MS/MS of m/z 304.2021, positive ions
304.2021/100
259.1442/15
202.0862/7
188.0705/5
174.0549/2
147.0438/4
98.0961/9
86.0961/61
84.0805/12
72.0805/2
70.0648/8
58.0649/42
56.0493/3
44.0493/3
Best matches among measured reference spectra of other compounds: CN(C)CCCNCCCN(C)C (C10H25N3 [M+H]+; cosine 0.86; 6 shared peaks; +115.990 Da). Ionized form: [M+H]+. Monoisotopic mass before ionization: 303.1947. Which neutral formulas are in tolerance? C17H25N3O2 (+0.5 ppm), C10H25N9S (-1.8 ppm), C12H26ClN7 (+3.3 ppm), C12H25F4N3O (+4.8 ppm), C15H30NO3P (-5.0 ppm); 6 CHNOPSFCl formulas within 5 ppm. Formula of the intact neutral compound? C17H25N3O2. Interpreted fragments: 259.1442 C15H19N2O2+, 202.0862 C12H12NO2+, 188.0705 C11H10NO2+, 98.0961 C6H12N+, 86.0961 C5H12N+, 84.0805 C5H10N+, 70.0648 C4H8N+, 58.0649 C3H8N+. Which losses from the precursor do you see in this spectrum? C2H7N (dimethylamine or ethylamine) to 259.1442. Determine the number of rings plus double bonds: 7. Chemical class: Phenylpropanoids and polyketides > Coumarins and derivatives. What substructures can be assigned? secondary amine; tertiary amine; benzene ring. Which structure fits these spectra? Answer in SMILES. c12ccccc1c(NCCCNCCCN(C)C)cc(=O)o2. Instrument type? Orbitrap ID-X. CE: NCE 20/45/60 merged.
